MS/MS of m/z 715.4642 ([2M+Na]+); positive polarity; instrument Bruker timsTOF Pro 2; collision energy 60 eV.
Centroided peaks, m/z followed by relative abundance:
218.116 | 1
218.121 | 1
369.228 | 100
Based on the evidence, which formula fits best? C19H30N4O2
What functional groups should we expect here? amide, pyridine, piperidine
Resolved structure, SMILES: CN(C)c1cccc(CNC(=O)C2CCCN(C(=O)C(C)(C)C)C2)n1
Library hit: N-{[6-(dimethylamino)pyridin-2-yl]methyl}-1-(2,2-dimethylpropanoyl)piperidine-3-carboxamide
